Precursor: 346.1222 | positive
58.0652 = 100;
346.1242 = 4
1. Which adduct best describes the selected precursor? [M+H]+
2. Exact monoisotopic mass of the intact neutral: 345.1147
3. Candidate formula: C17H19N3O3S
4. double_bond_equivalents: 10
5. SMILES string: CN(C)Cc1noc2ccc(NS(=O)(=O)c3ccc(C)cc3)cc12
6. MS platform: Orbitrap ID-X
7. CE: NCE 30
